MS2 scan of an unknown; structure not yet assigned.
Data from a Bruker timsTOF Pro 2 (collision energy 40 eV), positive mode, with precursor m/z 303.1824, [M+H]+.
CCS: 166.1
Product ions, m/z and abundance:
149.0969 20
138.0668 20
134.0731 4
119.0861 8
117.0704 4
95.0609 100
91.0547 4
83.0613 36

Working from [M+H]+: M = 303.1824 - 1.0073 = 302.1751 Da.
Of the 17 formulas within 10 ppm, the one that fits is C16H22N4O2 (+2.8 ppm, RDBE 8).
Proposed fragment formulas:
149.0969 C10H13O+, loss of C6H10N4O
138.0668 C6H8N3O+, loss of C10H15NO
119.0861 C9H11+, loss of C7H12N4O2
117.0704 C9H9+, loss of C7H14N4O2
95.0609 C5H7N2+, loss of C11H16N2O2
91.0547 C7H7+, loss of C9H16N4O2; benzyl/tropylium
83.0613 C4H7N2+, loss of C12H16N2O2
Pieces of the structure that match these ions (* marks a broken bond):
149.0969 *CCc1ccc(C)c(OC)c1
138.0668 *C(=O)NCc1cnn(C)c1
119.0861 *CCc1ccc(C)c(*)c1
117.0704 *CCc1ccc(C)c(*)c1
In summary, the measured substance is c1cc(C)c(OC)cc1CCNC(=O)NCc1cnn(C)c1, of composition C16H22N4O2.
